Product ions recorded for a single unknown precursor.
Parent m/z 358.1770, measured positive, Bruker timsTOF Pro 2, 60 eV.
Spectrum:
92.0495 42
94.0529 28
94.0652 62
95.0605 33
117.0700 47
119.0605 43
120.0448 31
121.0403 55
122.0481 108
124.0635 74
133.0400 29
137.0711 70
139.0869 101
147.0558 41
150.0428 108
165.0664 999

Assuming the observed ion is [M+H]+, M is 358.1770 - 1.0073 = 357.1697 Da.
Even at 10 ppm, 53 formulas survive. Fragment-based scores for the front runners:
C12H23N9O2S +0.5 ppm, 100%
C16H24FN3O5 -0.8 ppm, 100%
C19H23N3O4 +2.4 ppm, 100%
C14H24ClN7O2 +4.8 ppm, 100%
Tie-break: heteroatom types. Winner C19H23N3O4 (+2.4 ppm, RDBE 10); runner-up C12H23N9O2S needs more element kinds.
Consistent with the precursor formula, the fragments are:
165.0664 C8H9N2O2+, loss of C11H15NO2
150.0428 C7H6N2O2+, loss of C12H18NO2
139.0869 C7H11N2O+, loss of C12H13NO3
137.0711 C7H9N2O+, loss of C12H15NO3
124.0635 C6H8N2O+, loss of C13H16NO3
122.0481 C6H6N2O+, loss of C13H18NO3
121.0403 C6H5N2O+, loss of C13H19NO3
117.0700 C9H9+, loss of C10H15N3O4
94.0652 C6H8N+, loss of C13H16N2O4
Substructure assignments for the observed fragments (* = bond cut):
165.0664 *C(=O)Nc1cn(C)c(=O)cc1C
139.0869 *Nc1cn(C)c(=O)cc1C
137.0711 *Nc1cn(C)c(=O)cc1C
117.0700 *CC(*)Cc1ccccc1
We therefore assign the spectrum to Cc1cc(=O)n(C)cc1NC(=O)NC(CCC(=O)O)Cc1ccccc1, a compound of formula C19H23N3O4.
Be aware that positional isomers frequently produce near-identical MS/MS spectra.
